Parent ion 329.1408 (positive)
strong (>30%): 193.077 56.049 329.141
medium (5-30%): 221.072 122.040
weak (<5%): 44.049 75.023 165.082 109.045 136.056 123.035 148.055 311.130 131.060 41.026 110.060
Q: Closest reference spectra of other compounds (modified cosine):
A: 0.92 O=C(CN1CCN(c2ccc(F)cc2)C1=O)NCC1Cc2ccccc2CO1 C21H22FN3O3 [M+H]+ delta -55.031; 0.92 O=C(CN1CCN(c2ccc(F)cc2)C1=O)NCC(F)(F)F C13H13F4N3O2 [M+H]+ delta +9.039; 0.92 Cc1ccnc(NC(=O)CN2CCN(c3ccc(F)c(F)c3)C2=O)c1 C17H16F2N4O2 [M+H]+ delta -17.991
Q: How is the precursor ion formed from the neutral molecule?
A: [M+H]+
Q: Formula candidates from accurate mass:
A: C17H17FN4O2 (-0.1 ppm), C17H25FOS2 (+1.3 ppm), C14H18F2N4O3 (-3.6 ppm); 27 CHNOPSFCl formulas within 5 ppm
Q: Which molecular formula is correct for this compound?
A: C17H17FN4O2
Q: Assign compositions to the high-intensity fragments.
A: 221.072 C11H10FN2O2+; 193.077 C10H10FN2O+; 56.049 C3H6N+
Q: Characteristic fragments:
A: 109.045 = fluorobenzyl
Q: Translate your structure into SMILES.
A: O=C(CN1CCN(c2ccc(F)cc2)C1=O)NCc1ccccn1
Q: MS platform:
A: Orbitrap ID-X, MSn scans merged into one pseudo-MS2
Q: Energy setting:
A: stepped or merged NCE 20/30/40/60
